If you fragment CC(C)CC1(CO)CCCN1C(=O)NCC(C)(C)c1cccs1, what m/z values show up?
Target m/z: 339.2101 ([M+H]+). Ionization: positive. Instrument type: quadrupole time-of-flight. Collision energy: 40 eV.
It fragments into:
pico 67.0548 intens. 14; pico 71.0495 intens. 16; pico 81.0703 intens. 92; pico 84.0812 intens. 26; pico 95.0862 intens. 17; pico 97.0115 intens. 41; pico 123.1179 intens. 66; pico 139.0588 intens. 99; pico 140.1444 intens. 100; pico 141.1284 intens. 26; pico 158.1549 intens. 43; pico 184.1342 intens. 64
